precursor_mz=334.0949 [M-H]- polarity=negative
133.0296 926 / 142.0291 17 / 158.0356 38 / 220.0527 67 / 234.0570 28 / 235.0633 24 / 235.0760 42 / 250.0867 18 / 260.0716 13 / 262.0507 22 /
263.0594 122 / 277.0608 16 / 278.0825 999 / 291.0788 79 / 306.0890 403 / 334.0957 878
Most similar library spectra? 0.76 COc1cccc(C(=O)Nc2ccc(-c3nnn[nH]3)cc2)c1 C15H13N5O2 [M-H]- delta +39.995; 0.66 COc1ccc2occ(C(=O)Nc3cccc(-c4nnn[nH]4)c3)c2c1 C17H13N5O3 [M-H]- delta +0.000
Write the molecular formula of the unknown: C17H13N5O3
Give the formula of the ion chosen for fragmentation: C17H12N5O3-
Which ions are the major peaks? 133.0296 C8H5O2-
Substructures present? amide; methoxy; benzene ring; furan
Write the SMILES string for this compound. COc1cccc2cc(C(=O)Nc3cccc(-c4nnn[nH]4)c3)oc12
Compound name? 7-methoxy-N-[3-(1H-1,2,3,4-tetrazol-5-yl)phenyl]-1-benzofuran-2-carboxamide
Instrument: Bruker timsTOF Pro 2
Which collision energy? 20 eV
Collision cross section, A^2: 187.6
